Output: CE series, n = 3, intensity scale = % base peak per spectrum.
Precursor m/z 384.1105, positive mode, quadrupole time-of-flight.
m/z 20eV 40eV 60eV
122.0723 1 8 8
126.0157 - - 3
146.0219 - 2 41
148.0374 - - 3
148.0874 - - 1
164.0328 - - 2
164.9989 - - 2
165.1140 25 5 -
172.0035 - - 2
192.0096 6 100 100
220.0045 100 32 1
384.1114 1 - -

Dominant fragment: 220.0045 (C8H5F3NOS+) at low energy, 192.0096 (C7H5F3NS+) at high energy.
What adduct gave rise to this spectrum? [M+H]+
Which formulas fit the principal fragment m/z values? 220.0045 C8H5F3NOS+; 192.0096 C7H5F3NS+; 165.1140 C8H13N4+; 146.0219 C6H3F3N+
Formula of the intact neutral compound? C16H16F3N5OS
Compound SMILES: C1CN(c2ncccn2)CCN1C(=O)CSc1ccc(C(F)(F)F)cn1
